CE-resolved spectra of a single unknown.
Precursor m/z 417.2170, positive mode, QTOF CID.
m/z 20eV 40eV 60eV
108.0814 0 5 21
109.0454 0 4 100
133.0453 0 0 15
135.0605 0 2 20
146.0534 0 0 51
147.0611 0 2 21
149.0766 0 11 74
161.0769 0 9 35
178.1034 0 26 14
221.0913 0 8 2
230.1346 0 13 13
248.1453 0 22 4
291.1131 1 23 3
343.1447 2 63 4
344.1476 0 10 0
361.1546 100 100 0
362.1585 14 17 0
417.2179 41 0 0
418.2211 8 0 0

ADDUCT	[M+H]+
FRAGMENTS	361.1546 C17H21F4N2O2+; 343.1447 C17H19F4N2O+; 149.0766 C10H10F+; 135.0605 C9H8F+; 133.0453 C9H6F+
FORMULA	C21H28F4N2O2
SMILES	CC(C)(C)OC1CC(N2CCC(c3ccc(F)cc3)C(NC(=O)C(F)(F)F)C2)C1
